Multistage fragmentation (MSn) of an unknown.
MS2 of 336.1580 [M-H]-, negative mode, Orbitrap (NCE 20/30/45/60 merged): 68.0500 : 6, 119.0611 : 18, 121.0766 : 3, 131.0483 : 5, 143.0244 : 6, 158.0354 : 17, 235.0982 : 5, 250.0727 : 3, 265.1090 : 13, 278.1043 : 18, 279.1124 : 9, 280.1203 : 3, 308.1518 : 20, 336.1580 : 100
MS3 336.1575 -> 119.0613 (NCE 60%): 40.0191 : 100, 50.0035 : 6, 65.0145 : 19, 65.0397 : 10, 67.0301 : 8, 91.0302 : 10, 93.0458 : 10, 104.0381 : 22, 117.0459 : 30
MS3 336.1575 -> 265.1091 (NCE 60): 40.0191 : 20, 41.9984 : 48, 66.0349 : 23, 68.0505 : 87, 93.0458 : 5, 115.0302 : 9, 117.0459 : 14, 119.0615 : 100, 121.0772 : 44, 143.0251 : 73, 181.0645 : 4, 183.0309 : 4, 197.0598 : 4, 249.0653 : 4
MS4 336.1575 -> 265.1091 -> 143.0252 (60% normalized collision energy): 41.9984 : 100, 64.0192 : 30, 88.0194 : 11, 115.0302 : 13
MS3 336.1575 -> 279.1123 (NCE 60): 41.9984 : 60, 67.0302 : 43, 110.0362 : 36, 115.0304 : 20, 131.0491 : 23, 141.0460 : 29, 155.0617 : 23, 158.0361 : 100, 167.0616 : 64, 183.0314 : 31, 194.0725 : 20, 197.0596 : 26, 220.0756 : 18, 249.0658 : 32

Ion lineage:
C17H18N7O- -(C10H11N5O)-> C7H7N2-
formula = C17H19N7O
smiles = CCn1nnnc1-c1cccc(NC(=O)c2cnc3n2CCCC3)c1
